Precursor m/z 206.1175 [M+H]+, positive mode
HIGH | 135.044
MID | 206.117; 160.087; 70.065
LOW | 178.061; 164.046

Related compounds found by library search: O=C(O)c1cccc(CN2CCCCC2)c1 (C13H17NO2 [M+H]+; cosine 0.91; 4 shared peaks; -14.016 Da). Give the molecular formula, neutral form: C12H15NO2. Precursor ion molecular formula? C12H16NO2+. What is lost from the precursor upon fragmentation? C4H9N (pyrrolidine) to 135.044. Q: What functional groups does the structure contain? carboxylic acid; tertiary amine; benzene ring; pyrrolidine. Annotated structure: c1(C(=O)O)cccc(CN2CCCC2)c1. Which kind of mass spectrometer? Orbitrap ID-X. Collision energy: NCE 30.
